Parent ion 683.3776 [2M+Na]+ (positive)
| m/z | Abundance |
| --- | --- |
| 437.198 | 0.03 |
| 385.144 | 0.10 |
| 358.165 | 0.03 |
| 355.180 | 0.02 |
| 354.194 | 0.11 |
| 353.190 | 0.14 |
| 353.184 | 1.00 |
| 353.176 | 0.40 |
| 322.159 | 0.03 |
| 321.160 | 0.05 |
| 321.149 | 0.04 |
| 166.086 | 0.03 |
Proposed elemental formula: C19H26N2O3
Determine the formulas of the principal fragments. 353.184 C19H26N2NaO3+
Double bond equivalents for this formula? 8
Propose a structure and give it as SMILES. COC(=O)NC(CC(C)C)C(=O)N1Cc2ccccc2C2(CC2)C1
MS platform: Bruker timsTOF Pro 2
Collision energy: 60 eV
Collision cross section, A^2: 263.7
